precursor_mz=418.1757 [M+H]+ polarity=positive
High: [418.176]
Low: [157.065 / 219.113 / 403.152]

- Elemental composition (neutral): C24H23N3O4
- Give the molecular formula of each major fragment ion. 157.065 C11H9O+
- Proposed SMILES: COc1ccc(OC)c(-c2cc(C(=O)NCc3ccc(-c4ccoc4)cc3)n(C)n2)c1
- Which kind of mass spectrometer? Orbitrap ID-X
- CE: NCE 20%
